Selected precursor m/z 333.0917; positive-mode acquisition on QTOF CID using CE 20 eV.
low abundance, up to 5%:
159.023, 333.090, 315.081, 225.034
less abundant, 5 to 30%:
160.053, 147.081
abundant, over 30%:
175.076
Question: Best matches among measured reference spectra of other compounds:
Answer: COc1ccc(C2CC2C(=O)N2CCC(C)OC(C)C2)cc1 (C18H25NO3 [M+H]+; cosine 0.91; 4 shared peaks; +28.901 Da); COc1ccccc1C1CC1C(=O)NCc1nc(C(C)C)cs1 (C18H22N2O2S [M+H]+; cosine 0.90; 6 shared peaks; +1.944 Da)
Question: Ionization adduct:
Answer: [M+H]+
Question: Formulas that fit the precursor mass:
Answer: C16H14ClFN4O (+1.2 ppm), C16H16N2O4S (+4.1 ppm), C9H8F4N10 (-7.6 ppm); 88 CHNOPSFCl formulas within 10 ppm
Question: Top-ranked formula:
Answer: C16H16N2O4S
Question: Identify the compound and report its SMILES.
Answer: COc1ccccc1C1CC1C(=O)NCc1nc(C(=O)O)cs1
